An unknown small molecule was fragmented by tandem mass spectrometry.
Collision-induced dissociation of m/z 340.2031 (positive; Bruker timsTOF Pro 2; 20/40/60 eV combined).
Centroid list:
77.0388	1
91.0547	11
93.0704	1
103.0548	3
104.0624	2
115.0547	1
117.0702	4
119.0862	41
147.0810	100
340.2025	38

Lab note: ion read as [M+H]+, so M = 340.2031 - 1.0073 = 339.1958 Da.
Taking C20H25N3O2 from the 28 candidates at 10 ppm (+3.4 ppm error, RDBE 10).
Key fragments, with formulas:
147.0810 C10H11O+, loss of C10H15N3O
119.0862 C9H11+, loss of C11H15N3O2
117.0702 C9H9+, loss of C11H17N3O2
Rough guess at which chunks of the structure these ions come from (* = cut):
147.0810 *C(=O)c1c(C)cc(C)cc1C
119.0862 *c1c(C)cc(C)cc1C
117.0702 *c1c(C)cc(C)cc1C
Structure: Cc1cc(C)cc(C)c1C(=O)NCc1cccc(N2CCOCC2)n1 (C20H25N3O2).
